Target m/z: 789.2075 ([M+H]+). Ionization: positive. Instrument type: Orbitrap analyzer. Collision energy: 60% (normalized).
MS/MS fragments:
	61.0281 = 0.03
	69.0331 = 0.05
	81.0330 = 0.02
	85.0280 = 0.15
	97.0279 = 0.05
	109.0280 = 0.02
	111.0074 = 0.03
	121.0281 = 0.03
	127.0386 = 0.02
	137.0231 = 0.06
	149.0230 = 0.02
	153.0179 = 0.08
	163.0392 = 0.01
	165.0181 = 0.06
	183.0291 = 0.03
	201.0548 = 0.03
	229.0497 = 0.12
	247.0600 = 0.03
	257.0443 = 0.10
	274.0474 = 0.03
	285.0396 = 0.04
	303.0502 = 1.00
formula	C33H40O22
smiles	O=c1c(OC2OC(CO)C(O)C(O)C2OC2OC(CO)C(O)C(O)C2OC2OC(CO)C(O)C(O)C2O)c(-c2ccc(O)c(O)c2)oc2cc(O)cc(O)c12
